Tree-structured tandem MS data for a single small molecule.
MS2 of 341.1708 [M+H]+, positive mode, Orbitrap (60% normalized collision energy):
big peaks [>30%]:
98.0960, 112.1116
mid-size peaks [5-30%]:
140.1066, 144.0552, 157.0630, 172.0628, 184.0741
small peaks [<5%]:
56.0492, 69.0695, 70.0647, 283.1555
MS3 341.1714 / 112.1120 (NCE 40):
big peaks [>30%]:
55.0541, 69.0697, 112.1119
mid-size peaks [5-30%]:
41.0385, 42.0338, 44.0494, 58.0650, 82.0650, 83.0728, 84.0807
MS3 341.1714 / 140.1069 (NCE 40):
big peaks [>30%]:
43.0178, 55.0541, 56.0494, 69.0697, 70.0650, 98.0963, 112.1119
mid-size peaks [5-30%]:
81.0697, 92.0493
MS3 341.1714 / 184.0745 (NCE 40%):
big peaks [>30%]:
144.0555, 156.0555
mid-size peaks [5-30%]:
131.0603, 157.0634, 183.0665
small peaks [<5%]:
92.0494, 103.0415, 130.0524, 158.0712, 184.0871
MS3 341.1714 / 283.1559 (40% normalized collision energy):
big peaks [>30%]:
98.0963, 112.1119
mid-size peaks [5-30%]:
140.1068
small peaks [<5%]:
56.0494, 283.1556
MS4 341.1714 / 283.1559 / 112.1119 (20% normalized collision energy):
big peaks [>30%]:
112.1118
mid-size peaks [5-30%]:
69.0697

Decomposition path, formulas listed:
C17H21N6O2+, minus C10H7N5O2 gives C7H14N+
C17H21N6O2+, minus C9H7N5O gives C8H14NO+
C17H21N6O2+, minus C7H13N2O2 gives C10H8N4+
C17H21N6O2+, minus CH2N2O gives C16H19N4O+, minus C9H5N3O gives C7H14N+
formula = C17H20N6O2
smiles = O=C(Cn1c(-c2nonc2N)nc2ccccc21)N1CCCC(C)C1
